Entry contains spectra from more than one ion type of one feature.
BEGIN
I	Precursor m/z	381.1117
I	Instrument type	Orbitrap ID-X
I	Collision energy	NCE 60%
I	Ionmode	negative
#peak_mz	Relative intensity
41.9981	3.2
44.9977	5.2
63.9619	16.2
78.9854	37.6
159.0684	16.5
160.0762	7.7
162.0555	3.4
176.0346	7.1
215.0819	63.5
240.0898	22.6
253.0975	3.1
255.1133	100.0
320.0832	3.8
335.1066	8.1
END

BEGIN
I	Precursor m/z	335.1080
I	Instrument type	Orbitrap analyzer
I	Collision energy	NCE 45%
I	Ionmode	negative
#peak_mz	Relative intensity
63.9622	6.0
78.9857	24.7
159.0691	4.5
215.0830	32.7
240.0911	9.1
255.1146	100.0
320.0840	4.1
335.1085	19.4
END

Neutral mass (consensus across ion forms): 336.1135 from 381.1117 as [M+HCOO]-; 336.1153 from 335.1080 as [M-H]-
1. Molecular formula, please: C16H20N2O4S
2. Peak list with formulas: from the [M+HCOO]- precursor, 255.1133 C15H15N2O2-; 215.0819 C12H11N2O2-; 159.0684 C10H9NO-; 78.9854 CH3O2S-; 63.9619 O2S-
3. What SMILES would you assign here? O=S(C)(=O)C1CCN(C(=O)c2ccc3c(c2)C(C)(C)C(=O)N3)C1
